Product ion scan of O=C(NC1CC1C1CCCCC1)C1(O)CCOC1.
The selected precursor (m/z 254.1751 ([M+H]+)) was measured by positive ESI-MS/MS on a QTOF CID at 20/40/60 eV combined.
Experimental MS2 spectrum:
**big peaks, > 30 %** 81.070 [C6H9+] 123.117 [C9H15+] 140.144 [C9H18N+] 144.066 [C6H10NO3+] 254.176 [C14H24NO3+]
**mid-size peaks, 5–30 %** 79.055 [C6H7+] 116.071 [C5H10NO2+] 132.066 [C5H10NO3+]
